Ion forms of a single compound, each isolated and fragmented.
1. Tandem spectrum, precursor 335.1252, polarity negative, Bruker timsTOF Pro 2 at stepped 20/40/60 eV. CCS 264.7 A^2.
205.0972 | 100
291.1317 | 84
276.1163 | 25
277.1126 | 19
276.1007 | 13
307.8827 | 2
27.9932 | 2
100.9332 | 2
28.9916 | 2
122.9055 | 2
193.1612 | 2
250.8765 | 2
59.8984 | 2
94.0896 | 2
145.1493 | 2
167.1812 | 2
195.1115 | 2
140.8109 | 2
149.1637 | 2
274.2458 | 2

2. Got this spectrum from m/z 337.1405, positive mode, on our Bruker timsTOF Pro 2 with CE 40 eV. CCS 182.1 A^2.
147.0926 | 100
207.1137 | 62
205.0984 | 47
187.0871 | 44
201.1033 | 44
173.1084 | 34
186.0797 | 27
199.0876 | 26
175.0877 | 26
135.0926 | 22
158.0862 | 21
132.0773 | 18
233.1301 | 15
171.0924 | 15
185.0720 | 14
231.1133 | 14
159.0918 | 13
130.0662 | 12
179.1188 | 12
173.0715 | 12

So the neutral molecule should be 336.1325 from 335.1252 as [M-H]-; 336.1332 from 337.1405 as [M+H]+.
Molecular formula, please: C16H20N2O6
Formula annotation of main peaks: from the [M-H]- precursor, 276.1163 C14H16N2O4-
Proposed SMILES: COCC(=O)N1CCc2c(NC(=O)C(C)(OC)C(=O)O)cccc21
Compound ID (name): 2-methoxy-2-{[1-(2-methoxyacetyl)-2,3-dihydro-1H-indol-4-yl]carbamoyl}-2-methylacetic acid
